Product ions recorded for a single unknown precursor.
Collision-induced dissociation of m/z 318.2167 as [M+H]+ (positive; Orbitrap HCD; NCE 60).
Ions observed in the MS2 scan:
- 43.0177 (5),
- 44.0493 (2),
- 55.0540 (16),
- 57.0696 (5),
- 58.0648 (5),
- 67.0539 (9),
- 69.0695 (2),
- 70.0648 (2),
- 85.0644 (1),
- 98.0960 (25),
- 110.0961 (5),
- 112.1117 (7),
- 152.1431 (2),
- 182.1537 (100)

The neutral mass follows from [M+H]+ as 318.2167 - 1.0073 = 317.2094 Da.
Mass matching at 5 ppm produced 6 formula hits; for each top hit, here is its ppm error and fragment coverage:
C13H28ClN7 -0.2 ppm, 43%
C13H27F4N3O +1.3 ppm, 6%
C11H24FN9O +2.0 ppm, 100%
C18H27N3O2 -2.8 ppm, 100%
C16H26F3N3 +4.9 ppm, 43%
Result: C18H27N3O2 (-2.8 ppm, RDBE 7). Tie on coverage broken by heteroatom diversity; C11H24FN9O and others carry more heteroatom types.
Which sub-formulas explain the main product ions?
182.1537 C11H20NO+, loss of C7H8N2O
112.1117 C7H14N+, loss of C11H14N2O2
98.0960 C6H12N+, loss of C12H16N2O2
67.0539 C5H7+, loss of C13H21N3O2
55.0540 C4H7+, loss of C14H21N3O2
We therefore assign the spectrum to c1nc(OCC2CCN(CC3CCOC3)CC2)cc(C2CC2)n1, a compound of formula C18H27N3O2.
